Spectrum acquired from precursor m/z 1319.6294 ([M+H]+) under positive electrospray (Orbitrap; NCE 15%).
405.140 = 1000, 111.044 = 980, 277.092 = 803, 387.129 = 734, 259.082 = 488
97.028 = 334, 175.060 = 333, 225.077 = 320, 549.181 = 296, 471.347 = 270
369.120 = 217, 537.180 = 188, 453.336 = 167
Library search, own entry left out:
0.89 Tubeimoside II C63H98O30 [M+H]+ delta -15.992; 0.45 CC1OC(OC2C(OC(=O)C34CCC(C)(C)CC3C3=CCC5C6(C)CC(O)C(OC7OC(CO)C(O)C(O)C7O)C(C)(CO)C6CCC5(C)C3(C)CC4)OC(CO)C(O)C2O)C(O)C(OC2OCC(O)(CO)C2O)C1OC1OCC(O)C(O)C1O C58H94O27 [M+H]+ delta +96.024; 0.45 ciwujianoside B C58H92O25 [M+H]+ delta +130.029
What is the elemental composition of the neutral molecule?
C63H98O29
Pathway, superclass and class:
Terpenoids / Triterpenoids / Oleanane triterpenoids
Resolved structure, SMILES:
CC1OC(OC2C(OC(=O)C34C=CC5(C)C(=CCC6C7(C)CC(O)C(OC8OC(CO)C(O)C(O)C8OC8OCC(OC(=O)CC(C)(O)CC(=O)O)C(O)C8O)C(C)(C)C7CCC65C)C3CC(C)(C)CC4)OCC(O)C2OC2OCC(O)C(O)C2O)C(O)C(O)C1O
Name:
Tubeimoside 1
Organisms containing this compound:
Bolbostemma paniculatum
